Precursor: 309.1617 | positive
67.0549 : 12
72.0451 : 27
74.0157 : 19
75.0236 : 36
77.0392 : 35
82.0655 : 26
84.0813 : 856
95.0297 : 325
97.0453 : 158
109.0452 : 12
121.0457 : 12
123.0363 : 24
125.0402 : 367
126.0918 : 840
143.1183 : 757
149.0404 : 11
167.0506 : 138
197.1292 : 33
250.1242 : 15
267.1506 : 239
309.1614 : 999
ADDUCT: [M+H]+
FORMULA: C16H21FN2O3
SMILES: CC(=O)N1CCC(NC(=O)CCOc2ccc(F)cc2)CC1
INSTRUMENT: Bruker timsTOF Pro 2
COLLISION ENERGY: stepped 20/40/60 eV
CCS: 170.8
